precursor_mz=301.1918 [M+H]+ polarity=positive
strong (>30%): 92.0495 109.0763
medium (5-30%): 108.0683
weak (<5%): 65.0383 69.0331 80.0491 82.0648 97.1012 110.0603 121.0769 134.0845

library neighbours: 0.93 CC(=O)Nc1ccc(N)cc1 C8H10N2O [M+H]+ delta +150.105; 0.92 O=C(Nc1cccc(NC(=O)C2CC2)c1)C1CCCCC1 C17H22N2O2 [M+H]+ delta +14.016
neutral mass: 300.1838
candidate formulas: C13H27F3N2S (-0.6 ppm), C15H25FN2O3 (-1.3 ppm), C18H24N2O2 (+2.5 ppm), C11H21FN8O (+7.6 ppm); 17 CHNOPSFCl formulas within 10 ppm
formula: C18H24N2O2
precursor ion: C18H25N2O2+
fragments: 110.0603 C6H8NO+, 109.0763 C6H9N2+, 108.0683 C6H8N2+, 92.0495 C6H6N+, 65.0383 C5H5+
smiles: O=C(CC1CCCCC1)Nc1cccc(NC(=O)C2CC2)c1
instrument: Bruker timsTOF Pro 2
collision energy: 60 eV
ccs: 180.5
